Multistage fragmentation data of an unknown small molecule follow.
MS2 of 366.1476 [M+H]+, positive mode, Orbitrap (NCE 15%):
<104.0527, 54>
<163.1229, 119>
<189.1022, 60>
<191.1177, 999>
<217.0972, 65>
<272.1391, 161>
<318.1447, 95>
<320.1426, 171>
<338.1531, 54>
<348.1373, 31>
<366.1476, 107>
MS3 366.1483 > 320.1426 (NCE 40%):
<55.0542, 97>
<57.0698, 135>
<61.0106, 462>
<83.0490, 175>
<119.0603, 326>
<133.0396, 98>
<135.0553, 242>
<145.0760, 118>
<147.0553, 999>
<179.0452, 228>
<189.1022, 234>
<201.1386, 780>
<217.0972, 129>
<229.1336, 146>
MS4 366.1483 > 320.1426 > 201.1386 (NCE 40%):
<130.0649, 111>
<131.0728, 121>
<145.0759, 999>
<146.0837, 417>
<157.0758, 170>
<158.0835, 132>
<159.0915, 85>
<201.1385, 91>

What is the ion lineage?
C17H24N3O4S+ -(CH2O2)-> C16H22N3O2S+
1. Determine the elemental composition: C17H23N3O4S
2. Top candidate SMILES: CSCCC(NC(=O)N1c2ccccc2NC(=O)C1C(C)C)C(=O)O
